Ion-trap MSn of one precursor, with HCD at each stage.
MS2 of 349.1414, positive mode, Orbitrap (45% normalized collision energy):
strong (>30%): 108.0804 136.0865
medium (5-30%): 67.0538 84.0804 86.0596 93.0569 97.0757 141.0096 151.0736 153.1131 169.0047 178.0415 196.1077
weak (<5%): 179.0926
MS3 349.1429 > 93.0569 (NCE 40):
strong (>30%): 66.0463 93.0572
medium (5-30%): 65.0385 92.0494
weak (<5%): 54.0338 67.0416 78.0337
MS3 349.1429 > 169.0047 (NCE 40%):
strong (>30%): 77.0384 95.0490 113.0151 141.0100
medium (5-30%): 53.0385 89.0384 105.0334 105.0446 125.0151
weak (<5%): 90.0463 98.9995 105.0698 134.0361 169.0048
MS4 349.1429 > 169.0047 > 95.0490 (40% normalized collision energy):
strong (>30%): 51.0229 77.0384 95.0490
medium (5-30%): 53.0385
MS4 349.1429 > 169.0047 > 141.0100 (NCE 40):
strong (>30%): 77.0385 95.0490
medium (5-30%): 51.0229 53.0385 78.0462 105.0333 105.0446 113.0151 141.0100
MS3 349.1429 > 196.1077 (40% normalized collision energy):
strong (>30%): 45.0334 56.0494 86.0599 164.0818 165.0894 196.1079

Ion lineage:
C17H22ClN4O2+ -(C11H15ClN3O2)-> C6H7N+
C17H22ClN4O2+ -(C9H16N4)-> C8H6ClO2+ -(CO)-> C7H6ClO+
Ion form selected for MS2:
[M+H]+
Identify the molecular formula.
C17H21ClN4O2
SMILES:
CCOc1c(Cl)cccc1CC(=O)NC1CCc2nnn(C)c2C1
